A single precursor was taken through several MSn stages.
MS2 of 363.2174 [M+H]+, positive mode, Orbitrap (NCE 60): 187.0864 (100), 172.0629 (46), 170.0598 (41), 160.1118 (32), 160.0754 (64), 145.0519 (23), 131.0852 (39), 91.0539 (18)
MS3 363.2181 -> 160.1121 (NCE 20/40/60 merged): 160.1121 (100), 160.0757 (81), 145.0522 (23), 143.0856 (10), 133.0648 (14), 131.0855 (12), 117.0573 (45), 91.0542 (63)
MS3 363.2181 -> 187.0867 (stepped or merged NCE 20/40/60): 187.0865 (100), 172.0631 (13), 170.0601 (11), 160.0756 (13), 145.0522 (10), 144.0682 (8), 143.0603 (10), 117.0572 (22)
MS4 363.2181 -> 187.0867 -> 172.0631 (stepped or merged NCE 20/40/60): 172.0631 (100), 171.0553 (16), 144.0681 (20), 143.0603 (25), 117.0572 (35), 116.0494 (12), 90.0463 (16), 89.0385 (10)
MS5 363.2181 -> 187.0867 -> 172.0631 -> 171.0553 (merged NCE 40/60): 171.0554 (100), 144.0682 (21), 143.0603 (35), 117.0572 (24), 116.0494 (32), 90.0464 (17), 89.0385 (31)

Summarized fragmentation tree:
C22H27N4O+ -(C11H13N3O)-> C11H14N+
C22H27N4O+ -(C11H16N2)-> C11H11N2O+ -(CH3)-> C10H8N2O+ -(H)-> C10H7N2O+
formula	C22H26N4O
smiles	COc1ccc(-c2[nH]ncc2CN2CC(CN)C(c3ccccc3)C2)cc1
